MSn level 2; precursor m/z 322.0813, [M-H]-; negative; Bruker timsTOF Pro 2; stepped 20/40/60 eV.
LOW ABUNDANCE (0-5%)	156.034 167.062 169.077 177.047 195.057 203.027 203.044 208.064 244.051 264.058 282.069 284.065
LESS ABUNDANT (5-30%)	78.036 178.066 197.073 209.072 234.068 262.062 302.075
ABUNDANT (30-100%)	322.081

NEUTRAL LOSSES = FH (hydrogen fluoride) to 302.075
FORMULA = C15H12F3N3O2
SMILES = N(CC(F)(F)F)C(=O)c1ccccc1NC(=O)c1ccncc1
